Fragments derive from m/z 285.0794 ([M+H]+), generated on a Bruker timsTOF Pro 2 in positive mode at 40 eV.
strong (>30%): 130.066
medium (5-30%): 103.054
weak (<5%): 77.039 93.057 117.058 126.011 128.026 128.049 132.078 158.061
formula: C16H13ClN2O
smiles: O=C(Cc1c[nH]c2ccccc12)Nc1cccc(Cl)c1
